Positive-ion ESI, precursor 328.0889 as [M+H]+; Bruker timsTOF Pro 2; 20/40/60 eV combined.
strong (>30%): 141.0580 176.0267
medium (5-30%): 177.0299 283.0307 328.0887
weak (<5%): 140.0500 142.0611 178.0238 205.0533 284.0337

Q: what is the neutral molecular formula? C14H18ClN3O2S
Top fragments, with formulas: 283.0307 C12H12ClN2O2S+; 176.0267 C10H7ClN+; 141.0580 C10H7N+
Detected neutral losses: C2H7N (dimethylamine or ethylamine) to 283.0307
Tentative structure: CN(C)S(=O)(=O)CCNCc1ccc(Cl)c2cccnc12
